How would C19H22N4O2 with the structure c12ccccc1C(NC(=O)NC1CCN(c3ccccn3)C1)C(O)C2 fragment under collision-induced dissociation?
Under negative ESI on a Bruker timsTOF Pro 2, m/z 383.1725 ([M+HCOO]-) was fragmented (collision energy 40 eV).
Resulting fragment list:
[130.066 999] [C9H8N-]; [148.077 445] [C9H10NO-]; [319.156 235] [C19H19N4O-]
CCS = 199.2
